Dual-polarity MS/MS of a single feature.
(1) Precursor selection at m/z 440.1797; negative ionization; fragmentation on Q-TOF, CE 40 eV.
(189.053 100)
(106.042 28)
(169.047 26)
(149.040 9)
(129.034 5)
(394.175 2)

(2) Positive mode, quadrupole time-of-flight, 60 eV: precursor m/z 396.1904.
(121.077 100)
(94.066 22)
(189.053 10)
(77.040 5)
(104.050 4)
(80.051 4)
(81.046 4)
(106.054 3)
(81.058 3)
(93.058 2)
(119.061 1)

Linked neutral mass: 395.1815 from 440.1797 as [M+HCOO]-; 395.1831 from 396.1904 as [M+H]+
Deduce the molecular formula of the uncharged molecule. C20H24F3N3O2. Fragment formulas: from the [M+H]+ precursor, 189.053 C9H8F3O+. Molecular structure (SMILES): CC(C)n1ncc2c1C(NC(=O)Cc1cccc(OCC(F)(F)F)c1)CCC2.
